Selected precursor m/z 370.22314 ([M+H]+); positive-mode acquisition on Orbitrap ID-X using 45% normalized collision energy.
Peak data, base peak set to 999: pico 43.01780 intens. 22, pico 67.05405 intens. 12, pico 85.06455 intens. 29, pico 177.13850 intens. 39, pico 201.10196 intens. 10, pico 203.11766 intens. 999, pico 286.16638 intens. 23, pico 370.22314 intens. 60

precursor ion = C20H28N5O2+
formula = C20H27N5O2
smiles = CC1CCN(c2ccc(C(=O)Nc3cnn(CC4CCCO4)c3)cn2)CC1
